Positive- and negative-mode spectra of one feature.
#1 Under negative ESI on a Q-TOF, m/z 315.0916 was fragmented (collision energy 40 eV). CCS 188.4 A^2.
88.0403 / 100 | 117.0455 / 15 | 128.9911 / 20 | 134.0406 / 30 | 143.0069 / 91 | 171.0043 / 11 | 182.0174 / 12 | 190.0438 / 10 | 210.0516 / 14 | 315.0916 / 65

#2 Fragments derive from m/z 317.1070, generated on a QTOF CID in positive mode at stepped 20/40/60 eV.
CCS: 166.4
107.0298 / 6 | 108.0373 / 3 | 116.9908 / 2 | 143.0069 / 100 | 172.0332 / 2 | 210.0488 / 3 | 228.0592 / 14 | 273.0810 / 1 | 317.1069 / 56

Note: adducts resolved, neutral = 316.0989 from 315.0916 as [M-H]-, 316.0997 from 317.1070 as [M+H]+.
- Which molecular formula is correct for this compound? C14H18ClFN2O3
- Assign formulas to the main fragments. from the [M-H]- precursor, 143.0069 C7H5ClF-; 134.0406 C8H5FN-; 128.9911 C6H3ClF-; 117.0455 C7H5N2-; 88.0403 C3H6NO2-
- Report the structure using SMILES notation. CN(CC(=O)O)C1CN(Cc2ccc(F)cc2Cl)CC1O
- Exam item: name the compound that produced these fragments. 2-{[(4R)-1-[(2-chloro-4-fluorophenyl)methyl]-4-hydroxypyrrolidin-3-yl](methyl)amino}acetic acid
